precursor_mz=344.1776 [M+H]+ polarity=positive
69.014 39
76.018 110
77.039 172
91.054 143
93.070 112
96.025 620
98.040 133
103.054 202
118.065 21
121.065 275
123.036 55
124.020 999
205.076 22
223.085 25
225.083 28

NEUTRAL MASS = 343.1696
FORMULA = C19H22FN3O2
FRAGMENTS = 124.020 C6H3FNO+; 103.054 C8H7+; 96.025 C5H3FN+
GROUPS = amide; alcohol; tertiary amine; benzene ring; pyridine; piperidine; aryl fluoride
SMILES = O=C(Nc1ccc(CCN2CCC(O)CC2)cc1)c1ccncc1F
NAME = 3-fluoro-N-{4-[2-(4-hydroxypiperidin-1-yl)ethyl]phenyl}pyridine-4-carboxamide
INSTRUMENT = Bruker timsTOF Pro 2
COLLISION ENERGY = 60 eV
CCS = 187.3
